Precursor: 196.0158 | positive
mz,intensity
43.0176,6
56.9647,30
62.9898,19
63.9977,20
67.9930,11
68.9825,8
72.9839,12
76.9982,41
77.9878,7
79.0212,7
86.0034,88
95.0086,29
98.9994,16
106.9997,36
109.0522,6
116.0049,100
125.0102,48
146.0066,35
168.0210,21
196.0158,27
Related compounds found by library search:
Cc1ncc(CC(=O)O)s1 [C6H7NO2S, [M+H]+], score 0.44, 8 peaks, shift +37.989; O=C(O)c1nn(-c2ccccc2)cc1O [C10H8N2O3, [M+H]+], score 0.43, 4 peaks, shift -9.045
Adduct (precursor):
[M+H-H2O]+
Formula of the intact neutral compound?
C9H8ClNO3
Which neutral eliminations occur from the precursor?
CO (carbon monoxide) to 168.0210
Name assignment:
5-acetamido-2-chlorobenzoic acid
Candidate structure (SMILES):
CC(=O)Nc1ccc(Cl)c(C(=O)O)c1
Instrument:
Orbitrap ID-X, MSn scans merged into one pseudo-MS2
CE:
stepped or merged NCE 20/30/40/60
